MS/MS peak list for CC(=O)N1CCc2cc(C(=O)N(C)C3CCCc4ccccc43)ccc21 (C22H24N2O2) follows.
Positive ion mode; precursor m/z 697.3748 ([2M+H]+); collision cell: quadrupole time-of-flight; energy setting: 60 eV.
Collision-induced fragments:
Strong, 30-100%: [219.1112,188.0719,162.0906,131.0852]
Ion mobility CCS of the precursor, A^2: 268.1
